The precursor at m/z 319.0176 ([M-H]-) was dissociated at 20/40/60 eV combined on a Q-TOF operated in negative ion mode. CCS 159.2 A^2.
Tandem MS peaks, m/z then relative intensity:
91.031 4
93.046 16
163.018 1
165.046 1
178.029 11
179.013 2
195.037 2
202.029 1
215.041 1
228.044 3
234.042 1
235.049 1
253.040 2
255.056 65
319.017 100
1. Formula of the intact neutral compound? C12H8F4N2O2S
2. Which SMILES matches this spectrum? O=S(=O)(Nc1ccccn1)c1ccc(F)c(C(F)(F)F)c1
3. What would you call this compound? 4-fluoro-N-(pyridin-2-yl)-3-(trifluoromethyl)benzene-1-sulfonamide
